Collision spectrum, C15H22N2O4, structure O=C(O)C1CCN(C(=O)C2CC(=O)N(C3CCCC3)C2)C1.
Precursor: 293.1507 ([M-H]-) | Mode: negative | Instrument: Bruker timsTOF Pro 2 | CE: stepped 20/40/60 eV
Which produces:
**tall (>30%)** 152.0718,249.1601,293.1505
**medium (5-30%)** 98.0248,114.0563
**short (<5%)** 82.0304,166.0873,195.1145
CCS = 181.4
